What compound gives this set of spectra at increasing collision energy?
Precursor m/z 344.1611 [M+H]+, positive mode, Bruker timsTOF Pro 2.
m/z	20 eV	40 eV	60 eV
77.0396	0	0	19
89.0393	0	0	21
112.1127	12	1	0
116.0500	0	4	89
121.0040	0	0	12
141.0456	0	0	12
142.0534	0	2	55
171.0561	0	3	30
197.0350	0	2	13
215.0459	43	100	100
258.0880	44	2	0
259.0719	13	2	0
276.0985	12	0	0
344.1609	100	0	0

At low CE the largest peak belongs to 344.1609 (C18H22N3O4+); by high CE, 215.0459 (C11H7N2O3+) is largest.
- Major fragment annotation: 276.0985 C13H14N3O4+; 259.0719 C13H11N2O4+; 258.0880 C13H12N3O3+; 215.0459 C11H7N2O3+; 197.0350 C11H5N2O2+; 171.0561 C10H7N2O+; 142.0534 C9H6N2+; 141.0456 C9H5N2+
- Elemental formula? C18H21N3O4
- Structure, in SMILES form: CCCC1CN(C(=O)c2cc(C(=O)O)n(-c3ccccc3)n2)CCO1
